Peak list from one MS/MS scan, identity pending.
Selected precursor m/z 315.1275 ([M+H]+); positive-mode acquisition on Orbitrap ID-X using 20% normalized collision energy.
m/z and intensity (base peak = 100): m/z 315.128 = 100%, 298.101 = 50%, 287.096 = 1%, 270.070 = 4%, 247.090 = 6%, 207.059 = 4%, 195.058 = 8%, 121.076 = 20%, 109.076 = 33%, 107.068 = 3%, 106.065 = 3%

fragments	298.101 C16H16N3OS+; 270.070 C14H12N3OS+; 247.090 C13H15N2OS+; 207.059 C10H11N2OS+; 195.058 C9H11N2OS+; 121.076 C7H9N2+; 109.076 C6H9N2+; 106.065 C7H8N+
formula	C16H18N4OS
rdbe	10
groups	aniline nitrogen; benzene ring; imidazole; thiazole
smiles	CCOc1ccc2nc(N3CC(Cn4ccnc4)C3)sc2c1
